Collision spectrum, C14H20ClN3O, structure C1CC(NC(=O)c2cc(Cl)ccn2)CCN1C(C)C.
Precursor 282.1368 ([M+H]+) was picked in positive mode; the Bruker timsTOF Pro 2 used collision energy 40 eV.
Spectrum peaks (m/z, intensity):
peak_mz | 67.054 | 72.080 | 82.065 | 84.081 | 111.995 | 124.112 | 126.128 | 139.006 | 139.990 | 169.134 | 195.033 | 223.063 | 282.138
Relative | 3 | 2 | 6 | 72 | 7 | 7 | 100 | 6 | 8 | 2 | 5 | 3 | 2
CCS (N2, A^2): 165.3
